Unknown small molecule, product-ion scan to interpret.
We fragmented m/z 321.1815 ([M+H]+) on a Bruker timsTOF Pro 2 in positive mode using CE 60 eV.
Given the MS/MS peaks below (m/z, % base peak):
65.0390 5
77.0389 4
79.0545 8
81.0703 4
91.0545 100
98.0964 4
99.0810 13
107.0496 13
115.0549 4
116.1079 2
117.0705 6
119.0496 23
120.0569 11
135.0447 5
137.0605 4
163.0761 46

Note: [M+H]+ assumed; M = 321.1815 - 1.0073 = 320.1742 Da.
Against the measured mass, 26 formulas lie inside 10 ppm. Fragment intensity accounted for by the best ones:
C17H24N2O4 +1.9 ppm, 94%
C11H25N6O3P +5.1 ppm, 65%
C15H21FN6O -5.8 ppm, 77%
C17H24N2O4 explains m/z 163.0761 as C10H11O2+, a fragment for which C15H21FN6O has no subformula.
Highest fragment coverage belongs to C17H24N2O4, which deviates by +1.9 ppm and has RDBE 7.
Working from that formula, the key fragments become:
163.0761 C10H11O2+, loss of C7H14N2O2
135.0447 C8H7O2+, loss of C9H18N2O2
120.0569 C8H8O+, loss of C9H17N2O3
119.0496 C8H7O+, loss of C9H18N2O3
117.0705 C9H9+, loss of C8H16N2O4
107.0496 C7H7O+, loss of C10H18N2O3
99.0810 C6H11O+, loss of C11H14N2O3
91.0545 C7H7+, loss of C10H18N2O4; benzyl/tropylium
79.0545 C6H7+, loss of C11H18N2O4
Formula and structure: C17H24N2O4; CC(NC(=O)NC(C)C1CCCO1)c1ccc2c(c1)OCCO2
